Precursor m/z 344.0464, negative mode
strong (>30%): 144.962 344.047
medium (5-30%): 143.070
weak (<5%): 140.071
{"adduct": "[M-H]-", "neutral_mass": "345.0535", "formula": "C15H17Cl2NO4", "fragments": "144.962 C6H3Cl2-, 143.070 C7H11O3-", "smiles": "COC(=O)C1(CNC(=O)c2cc(Cl)ccc2Cl)CCOCC1", "name": "methyl 4-{[(2,5-dichlorophenyl)formamido]methyl}oxane-4-carboxylate", "instrument": "Bruker timsTOF Pro 2", "collision_energy": "20 eV", "ccs": "177.8"}
